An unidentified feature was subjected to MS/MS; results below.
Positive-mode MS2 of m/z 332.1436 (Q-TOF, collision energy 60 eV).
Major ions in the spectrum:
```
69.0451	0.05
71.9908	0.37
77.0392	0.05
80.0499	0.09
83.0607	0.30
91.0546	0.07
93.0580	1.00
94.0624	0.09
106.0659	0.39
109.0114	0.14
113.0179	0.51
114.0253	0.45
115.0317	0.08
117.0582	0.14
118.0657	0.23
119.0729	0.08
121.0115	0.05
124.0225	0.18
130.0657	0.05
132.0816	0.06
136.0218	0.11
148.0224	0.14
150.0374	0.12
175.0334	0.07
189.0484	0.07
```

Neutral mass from [M+H]+: 332.1436 - 1.0073 = 331.1363 Da.
Candidate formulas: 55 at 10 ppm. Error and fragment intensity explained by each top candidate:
C14H22FN3O3S -0.8 ppm, 97%
C17H21N3O2S +2.6 ppm, 98%
C12H22ClN7S +5.2 ppm, 95%
C10H18FN9OS +7.3 ppm, 98%
Coverage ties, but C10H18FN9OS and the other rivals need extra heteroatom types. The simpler C17H21N3O2S is right (+2.6 ppm; RDBE 9).
How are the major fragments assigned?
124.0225 C6H6NS+, loss of C11H16N2O2
118.0657 C8H8N+, loss of C9H14N2O2S
117.0582 C8H7N+, loss of C9H15N2O2S
114.0253 C4H6N2S+, loss of C13H16NO2
113.0179 C4H5N2S+, loss of C13H17NO2
93.0580 C6H7N+, loss of C11H15N2O2S
83.0607 C4H7N2+, loss of C13H15NO2S
Answer: C17H21N3O2S, CC(OCC1CC1)C(=O)Nc1ccccc1Sc1nccn1C
